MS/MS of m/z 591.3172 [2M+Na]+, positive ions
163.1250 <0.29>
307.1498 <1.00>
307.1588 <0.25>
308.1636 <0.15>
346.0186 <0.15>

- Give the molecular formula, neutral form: C16H20N4O
- Predicted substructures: amide; pyridine
- Assigned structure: CCN(CC)c1ccc(CNC(=O)c2ccccn2)cn1
- Name: N-{[6-(diethylamino)pyridin-3-yl]methyl}pyridine-2-carboxamide
- Instrument: Bruker timsTOF Pro 2
- Energy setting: 40 eV
- Collision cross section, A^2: 237.1
